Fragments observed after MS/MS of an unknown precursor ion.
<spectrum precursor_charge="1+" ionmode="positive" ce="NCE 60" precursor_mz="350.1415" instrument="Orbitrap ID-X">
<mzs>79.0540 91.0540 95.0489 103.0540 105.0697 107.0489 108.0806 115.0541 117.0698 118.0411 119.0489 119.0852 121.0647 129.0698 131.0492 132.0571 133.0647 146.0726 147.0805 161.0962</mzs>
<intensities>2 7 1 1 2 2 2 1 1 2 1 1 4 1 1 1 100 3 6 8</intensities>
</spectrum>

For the [M+H]+ case the neutral comes to 350.1415 - 1.0073 = 349.1342 Da.
Taking C18H23NO4S from the 34 candidates at 5 ppm (-1.6 ppm error, RDBE 8).
Fragment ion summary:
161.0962 C11H13O+, loss of C7H11NO3S
147.0805 C10H11O+, loss of C8H13NO3S
133.0647 C9H9O+, loss of C9H15NO3S
121.0647 C8H9O+, loss of C10H15NO3S
91.0540 C7H7+, loss of C11H17NO4S
Pretty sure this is COc1ccc(C2(C(=O)N3CC4CCS(=O)(=O)C4C3)CCC2)cc1 - formula checks out as C18H23NO4S.
